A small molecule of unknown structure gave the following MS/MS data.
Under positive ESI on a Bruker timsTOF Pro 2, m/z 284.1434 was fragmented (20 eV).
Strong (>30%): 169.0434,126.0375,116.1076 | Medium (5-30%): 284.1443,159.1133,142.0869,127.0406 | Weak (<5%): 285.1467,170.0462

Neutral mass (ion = [M+H]+): 284.1434 - 1.0073 = 283.1361 Da.
Of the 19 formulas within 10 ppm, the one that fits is C13H21N3O2S (+2.4 ppm, RDBE 5).
Fragment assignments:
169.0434 C7H9N2OS+, loss of C6H13NO
159.1133 C7H15N2O2+, loss of C6H7NS
142.0869 C7H12NO2+, loss of C6H10N2S
126.0375 C6H8NS+, loss of C7H14N2O2
116.1076 C6H14NO+, loss of C7H8N2OS
In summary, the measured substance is Cc1nc(C(C)NC(=O)N2CCC(CO)CC2)cs1, of composition C13H21N3O2S.
